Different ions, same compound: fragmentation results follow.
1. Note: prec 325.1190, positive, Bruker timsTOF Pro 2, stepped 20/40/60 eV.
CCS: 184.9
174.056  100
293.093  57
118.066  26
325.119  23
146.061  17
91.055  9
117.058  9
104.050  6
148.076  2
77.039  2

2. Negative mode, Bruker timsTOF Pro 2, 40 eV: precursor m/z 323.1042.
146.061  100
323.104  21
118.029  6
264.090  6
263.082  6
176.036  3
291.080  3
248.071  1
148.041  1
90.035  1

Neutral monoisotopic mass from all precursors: 324.1117 from 325.1190 as [M+H]+; 324.1115 from 323.1042 as [M-H]-.
1. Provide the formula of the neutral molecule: C18H16N2O4
2. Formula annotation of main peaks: from the [M-H]- precursor, 264.090 C16H12N2O2-, 263.082 C16H11N2O2-, 176.036 C9H6NO3-, 146.061 C9H8NO-, 118.029 C7H4NO-
3. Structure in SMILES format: c1c(C(=O)Nc2cccc(C(=O)OC)c2)ccc2c1CCC(=O)N2
